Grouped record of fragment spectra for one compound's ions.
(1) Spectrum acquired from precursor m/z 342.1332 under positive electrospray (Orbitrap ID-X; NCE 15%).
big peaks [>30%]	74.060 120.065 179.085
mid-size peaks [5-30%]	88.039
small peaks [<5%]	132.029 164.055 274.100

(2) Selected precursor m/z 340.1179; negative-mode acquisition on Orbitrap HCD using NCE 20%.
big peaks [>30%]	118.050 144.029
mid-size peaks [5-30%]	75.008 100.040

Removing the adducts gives 341.1259 from 342.1332 as [M+H]+, 341.1252 from 340.1179 as [M-H]-.
{"formula": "C19H19NO5", "fragments": "from the [M+H]+ precursor, 179.085 C14H11+; 164.055 C5H10NO5+; 120.065 C4H10NO3+; 88.039 C3H6NO2+; 74.060 C3H8NO+", "smiles": "COCC(NC(=O)OCC1c2ccccc2-c2ccccc21)C(=O)O", "name": "Fmoc-O-methyl-D-Ser"}
